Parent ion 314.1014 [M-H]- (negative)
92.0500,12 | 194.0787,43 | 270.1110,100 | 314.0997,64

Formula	C15H16F3NO3
Neutral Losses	CO2 (carbon dioxide) to 270.1110
Smiles	O=C(O)c1cccc(NC(=O)C2CCCC(C(F)(F)F)C2)c1
Instrument	Bruker timsTOF Pro 2
Collision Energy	stepped 20/40/60 eV
Ccs	178.6
